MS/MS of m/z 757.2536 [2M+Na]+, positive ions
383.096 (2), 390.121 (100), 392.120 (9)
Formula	C15H21N5O4S
Fragments	390.121 C15H21N5NaO4S+
Instrument	Bruker timsTOF Pro 2
Collision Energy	20 eV
Ccs	257.8
